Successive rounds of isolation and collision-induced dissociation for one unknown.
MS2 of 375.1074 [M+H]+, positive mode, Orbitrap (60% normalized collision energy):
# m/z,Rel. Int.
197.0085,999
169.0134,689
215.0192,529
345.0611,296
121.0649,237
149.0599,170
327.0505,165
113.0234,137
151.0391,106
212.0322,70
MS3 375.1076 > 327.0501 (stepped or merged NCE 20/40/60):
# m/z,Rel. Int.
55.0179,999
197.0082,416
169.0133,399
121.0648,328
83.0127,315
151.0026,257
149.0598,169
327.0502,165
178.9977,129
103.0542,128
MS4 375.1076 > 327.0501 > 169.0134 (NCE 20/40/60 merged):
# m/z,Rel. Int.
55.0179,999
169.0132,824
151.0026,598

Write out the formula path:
C19H19O8+ -(C2H8O)-> C17H11O7+
1. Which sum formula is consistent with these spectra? C19H18O8
2. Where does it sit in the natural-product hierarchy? Shikimates and Phenylpropanoids > Flavonoids
3. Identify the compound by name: Skullcapflavone II
4. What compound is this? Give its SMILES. COc1cccc(O)c1-c1cc(=O)c2c(O)c(OC)c(OC)c(OC)c2o1
5. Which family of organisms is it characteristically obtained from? Lamiaceae
